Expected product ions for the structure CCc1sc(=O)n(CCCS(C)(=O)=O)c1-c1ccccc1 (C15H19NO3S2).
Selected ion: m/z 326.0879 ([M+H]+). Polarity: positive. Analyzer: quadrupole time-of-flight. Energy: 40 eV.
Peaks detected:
No.,m/z,RelativeIntensity,assignment
1,190.069,1.00,C11H12NS+
2,121.032,0.25,C4H9O2S+
3,158.097,0.16,
4,246.095,0.12,C14H16NOS+
5,218.064,0.11,C12H12NOS+
6,129.070,0.10,
7,135.027,0.07,
8,130.069,0.07,C6H12NS+
9,162.039,0.07,
10,117.059,0.05,
11,91.054,0.04,
12,175.045,0.04,C10H9NS+
13,161.042,0.04,
14,186.128,0.04,
15,145.088,0.03,
16,218.100,0.03,C13H16NS+
17,144.081,0.03,
18,157.089,0.02,
19,128.062,0.02,
CCS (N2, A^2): 170.0
